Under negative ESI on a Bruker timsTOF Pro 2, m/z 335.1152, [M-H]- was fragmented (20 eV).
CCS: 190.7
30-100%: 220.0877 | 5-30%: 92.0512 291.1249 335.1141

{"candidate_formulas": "C17H24Cl2F2 (+0.5 ppm), C18H16N4O3 (+0.7 ppm), C13H25ClN4S2 (+4.6 ppm), C17H20O7 (+4.7 ppm), C15H22F2O4S (+5.3 ppm); 68 CHNOPSFCl formulas within 10 ppm", "formula": "C18H16N4O3", "precursor_ion": "C18H15N4O3-", "groups": "carboxylic acid; amide; benzene ring", "smiles": "c1ccccc1-c1nc(C(=O)N(C)CC(=O)O)nn1-c1ccccc1"}
